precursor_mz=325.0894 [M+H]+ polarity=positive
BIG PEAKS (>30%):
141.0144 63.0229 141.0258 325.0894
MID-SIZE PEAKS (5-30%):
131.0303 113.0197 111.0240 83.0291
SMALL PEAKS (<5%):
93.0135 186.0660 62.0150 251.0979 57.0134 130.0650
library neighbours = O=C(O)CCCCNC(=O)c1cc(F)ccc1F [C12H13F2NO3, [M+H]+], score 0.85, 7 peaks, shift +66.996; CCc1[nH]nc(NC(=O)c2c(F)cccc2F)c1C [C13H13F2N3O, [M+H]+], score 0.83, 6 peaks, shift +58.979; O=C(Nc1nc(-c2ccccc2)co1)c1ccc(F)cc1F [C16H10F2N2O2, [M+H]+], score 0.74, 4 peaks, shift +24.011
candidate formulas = C17H10F2N4O (-0.4 ppm), C11H15ClF6N2 (-2.1 ppm), C13H22Cl2N2OS (-2.7 ppm), C16H14F2O5 (+3.7 ppm); 41 CHNOPSFCl formulas within 5 ppm
formula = C17H10F2N4O
groups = benzene ring, pyrazole, aryl fluoride
smiles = n1c(-c2cccc(-c3ccn[nH]3)c2)noc1-c1cc(F)ccc1F
name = 5-(2,5-DIFLUOROPHENYL)-3-[3-(1H-PYRAZOL-5-YL)PHENYL]-1,2,4-OXADIAZOLE
instrument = Orbitrap ID-X, MSn scans merged into one pseudo-MS2
collision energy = stepped or merged NCE 20/30/40/60
